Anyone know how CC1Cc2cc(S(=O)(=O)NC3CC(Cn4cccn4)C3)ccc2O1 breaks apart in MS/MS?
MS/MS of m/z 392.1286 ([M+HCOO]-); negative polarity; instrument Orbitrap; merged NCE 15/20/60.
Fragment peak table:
large (>30%): 238.0535 [C11H12NO3S-]; 346.1230 [C17H20N3O3S-]
medium (5-30%): 44.9977; 63.9619 [O2S-]; 64.9697 [HO2S-]; 148.0522; 197.0269 [C9H9O3S-]
small (<5%): 67.0296 [C3H3N2-]; 133.0652 [C9H9O-]; 196.0191; 205.0193
